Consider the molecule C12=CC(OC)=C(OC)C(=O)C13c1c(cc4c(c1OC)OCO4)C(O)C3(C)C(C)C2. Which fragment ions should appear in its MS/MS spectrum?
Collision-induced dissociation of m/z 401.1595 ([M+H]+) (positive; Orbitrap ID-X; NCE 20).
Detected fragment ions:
tall, over 30%: 341.102
medium, 5 to 30%: 313.107; 355.154; 383.149
short, up to 5%: 165.054
